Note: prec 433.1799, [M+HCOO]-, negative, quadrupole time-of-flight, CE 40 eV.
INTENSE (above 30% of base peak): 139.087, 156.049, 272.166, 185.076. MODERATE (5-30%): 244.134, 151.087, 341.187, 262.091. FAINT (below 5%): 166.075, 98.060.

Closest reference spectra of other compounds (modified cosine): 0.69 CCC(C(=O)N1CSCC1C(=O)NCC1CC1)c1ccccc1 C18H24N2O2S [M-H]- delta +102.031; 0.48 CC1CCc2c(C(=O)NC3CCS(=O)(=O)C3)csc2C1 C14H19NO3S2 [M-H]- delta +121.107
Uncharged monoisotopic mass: 388.1821
Formula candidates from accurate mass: C13H32N4O5S2 (+0.7 ppm), C21H28N2O3S (-0.9 ppm), C29H24O (-2.6 ppm); 96 CHNOPSFCl formulas within 10 ppm
Molecular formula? C21H28N2O3S
Ion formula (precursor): C22H29N2O5S-
Assign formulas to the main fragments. 185.076 C8H13N2OS-; 156.049 C7H10NOS-; 139.087 C7H11N2O-
From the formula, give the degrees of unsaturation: 9
SMILES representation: COc1ccc2c(c1)CCCC2CC(=O)N1CSCC1C(=O)NCC1CC1
Identify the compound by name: N-(cyclopropylmethyl)-3-[2-(6-methoxy-1,2,3,4-tetrahydronaphthalen-1-yl)acetyl]-1,3-thiazolidine-4-carboxamide
